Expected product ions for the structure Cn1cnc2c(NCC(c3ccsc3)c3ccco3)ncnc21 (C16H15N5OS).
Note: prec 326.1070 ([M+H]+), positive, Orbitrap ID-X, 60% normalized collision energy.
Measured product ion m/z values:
strong (>30%): 162.077
medium (5-30%): 93.033 109.011 115.054 133.051 135.067 150.077
weak (<5%): 134.018
